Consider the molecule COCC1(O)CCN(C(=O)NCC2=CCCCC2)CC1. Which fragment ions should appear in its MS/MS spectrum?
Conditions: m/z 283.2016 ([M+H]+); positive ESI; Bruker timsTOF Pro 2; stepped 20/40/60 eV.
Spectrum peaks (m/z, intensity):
- +++ [>30%]: 96.081 [C6H10N+], 128.108 [C7H14NO+], 146.118 [C7H16NO2+], 283.202 [C15H27N2O3+]
- ++ [5-30%]: 79.055 [C6H7+], 80.051 [C5H6N+], 81.058 [C5H7N+], 94.066 [C6H8N+], 95.086 [C7H11+], 154.087 [C8H12NO2+], 172.097 [C8H14NO3+], 265.191 [C15H25N2O2+]
Collision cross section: 171.9
